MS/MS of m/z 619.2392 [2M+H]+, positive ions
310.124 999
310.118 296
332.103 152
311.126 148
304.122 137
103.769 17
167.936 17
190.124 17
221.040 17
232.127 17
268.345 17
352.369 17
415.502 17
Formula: C14H19N3O3S
Smiles: Cc1ccc(-c2noc(NC(C)CCS(C)(=O)=O)n2)cc1
Name: N-(4-methanesulfonylbutan-2-yl)-3-(4-methylphenyl)-1,2,4-oxadiazol-5-amine
Instrument: Bruker timsTOF Pro 2
Collision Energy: 20 eV
Ccs: 229.2
